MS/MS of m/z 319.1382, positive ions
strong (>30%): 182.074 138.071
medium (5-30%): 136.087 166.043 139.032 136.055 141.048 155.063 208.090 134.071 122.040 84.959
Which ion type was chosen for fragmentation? [M+H]+
What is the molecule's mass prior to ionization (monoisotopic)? 318.1314
Which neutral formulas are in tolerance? C12H24F2O5S (-1.0 ppm), C16H19FN4S (-1.6 ppm), C11H14N10O2 (+2.5 ppm), C8H18ClF3N8 (+4.5 ppm); 21 CHNOPSFCl formulas within 5 ppm
Molecular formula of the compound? C16H19FN4S
Write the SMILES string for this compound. CSc1ncc(C)c(N2CCN(c3ccc(F)cc3)CC2)n1
What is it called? 4-[4-(4-fluorophenyl)piperazin-1-yl]-5-methyl-2-(methylsulfanyl)pyrimidine
MS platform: Orbitrap ID-X
Energy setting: NCE 60%
